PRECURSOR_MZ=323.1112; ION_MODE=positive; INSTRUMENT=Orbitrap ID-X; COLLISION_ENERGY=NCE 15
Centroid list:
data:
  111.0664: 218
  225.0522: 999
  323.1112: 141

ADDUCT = [M+H]+
FORMULA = C15H13F3N4O
FRAGMENTS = 225.0522 C12H8F3O+, 111.0664 C4H7N4+
GROUPS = benzene ring, furan, trifluoromethyl
SMILES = c1ccc(C(F)(F)F)cc1-c1ccc(CNc2n[nH]c(C)n2)o1
